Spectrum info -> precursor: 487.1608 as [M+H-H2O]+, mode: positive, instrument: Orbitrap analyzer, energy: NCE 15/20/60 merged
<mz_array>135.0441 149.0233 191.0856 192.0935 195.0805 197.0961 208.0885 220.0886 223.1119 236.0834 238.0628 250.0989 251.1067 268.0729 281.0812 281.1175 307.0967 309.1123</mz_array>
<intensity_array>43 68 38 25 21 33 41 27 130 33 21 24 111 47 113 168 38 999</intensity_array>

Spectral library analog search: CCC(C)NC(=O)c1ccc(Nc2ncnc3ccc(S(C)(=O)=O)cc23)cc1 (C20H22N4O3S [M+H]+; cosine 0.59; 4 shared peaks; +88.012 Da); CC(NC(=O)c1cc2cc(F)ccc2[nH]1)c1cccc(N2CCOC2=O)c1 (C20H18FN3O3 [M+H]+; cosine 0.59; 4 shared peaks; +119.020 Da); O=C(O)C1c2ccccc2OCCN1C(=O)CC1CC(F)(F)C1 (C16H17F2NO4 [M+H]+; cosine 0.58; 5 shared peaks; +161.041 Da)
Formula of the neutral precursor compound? C25H28O11
Key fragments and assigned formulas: 309.1123 C19H17O4+, 281.1175 C18H17O3+, 223.1119 C16H15O+
Double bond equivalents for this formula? 12
What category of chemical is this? 2-arylbenzofuran flavonoids
Anyone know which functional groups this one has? alcohol; methoxy; glycoside; benzene ring; furan
Give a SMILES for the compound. c12ccc(-c3cc4cc(C(O)CCOC5OC(CO)C(O)C(O)C5O)cc(OC)c4o3)cc1OCO2
